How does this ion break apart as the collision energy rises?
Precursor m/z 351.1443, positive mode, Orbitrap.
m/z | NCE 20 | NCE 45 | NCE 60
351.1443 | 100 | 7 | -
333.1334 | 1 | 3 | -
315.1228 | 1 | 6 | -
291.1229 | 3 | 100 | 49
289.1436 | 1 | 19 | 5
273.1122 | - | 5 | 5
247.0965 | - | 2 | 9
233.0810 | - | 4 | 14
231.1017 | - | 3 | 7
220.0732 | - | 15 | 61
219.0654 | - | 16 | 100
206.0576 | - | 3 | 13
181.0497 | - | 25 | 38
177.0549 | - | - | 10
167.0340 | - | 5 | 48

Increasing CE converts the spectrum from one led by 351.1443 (C18H23O7+) to one led by 219.0654 (C12H11O4+).
1. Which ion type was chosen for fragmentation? [M+H]+
2. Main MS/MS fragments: 291.1229 C16H19O5+; 289.1436 C17H21O4+; 233.0810 C13H13O4+; 220.0732 C12H12O4+; 219.0654 C12H11O4+; 206.0576 C11H10O4+
3. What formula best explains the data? C18H22O7
4. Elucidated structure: COc1cc(OC)c2c(=O)cc(CC(O)CCCCC(=O)O)oc2c1
5. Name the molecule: 7-(5,7-Dimethoxy-4-oxochromen-2-yl)-6-hydroxyheptanoic acid
